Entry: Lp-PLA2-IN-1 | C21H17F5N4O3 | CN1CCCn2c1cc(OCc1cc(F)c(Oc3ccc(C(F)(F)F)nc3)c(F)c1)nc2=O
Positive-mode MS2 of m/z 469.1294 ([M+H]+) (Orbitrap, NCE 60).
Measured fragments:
strong (>30%): 146.021 [C6H3F3N+] 164.032 [C6H5F3NO+] 240.043 [C12H6F4N+] 260.050 288.045
medium (5-30%): 104.013 [C6H2NO+] 114.035 127.035 [C7H5F2+] 142.030 143.030 [C7H5F2O+] 144.026 [C6H4F2NO+] 191.054 220.037 248.032 [C13H5F3NO+] 258.054 [C12H8F4NO+] 268.038 [C13H6F4NO+]
